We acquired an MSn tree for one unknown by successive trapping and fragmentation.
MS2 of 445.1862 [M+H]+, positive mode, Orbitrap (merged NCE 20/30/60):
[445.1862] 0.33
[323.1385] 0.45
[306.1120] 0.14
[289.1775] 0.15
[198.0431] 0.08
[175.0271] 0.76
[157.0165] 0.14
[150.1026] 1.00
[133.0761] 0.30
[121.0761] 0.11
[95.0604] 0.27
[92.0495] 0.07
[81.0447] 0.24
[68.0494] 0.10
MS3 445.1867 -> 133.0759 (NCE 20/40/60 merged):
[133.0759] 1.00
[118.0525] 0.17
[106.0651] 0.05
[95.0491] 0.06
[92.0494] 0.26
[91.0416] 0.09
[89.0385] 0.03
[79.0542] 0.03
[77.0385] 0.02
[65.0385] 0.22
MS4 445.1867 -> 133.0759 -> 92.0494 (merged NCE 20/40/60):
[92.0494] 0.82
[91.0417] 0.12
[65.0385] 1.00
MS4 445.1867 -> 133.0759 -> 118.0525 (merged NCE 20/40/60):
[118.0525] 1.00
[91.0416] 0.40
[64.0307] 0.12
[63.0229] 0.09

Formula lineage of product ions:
C20H26ClN8O2+ -(C12H17ClN6O2)-> C8H9N2+ -(C2H3N)-> C6H6N+
C20H26ClN8O2+ -(C12H17ClN6O2)-> C8H9N2+ -(CH3)-> C7H6N2+
- Predicted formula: C20H25ClN8O2
- What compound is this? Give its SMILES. CCc1n[nH]c(C(=O)N2CC(NC(=O)CCc3cn[nH]c3)C(c3cnn(C)c3)C2)c1Cl
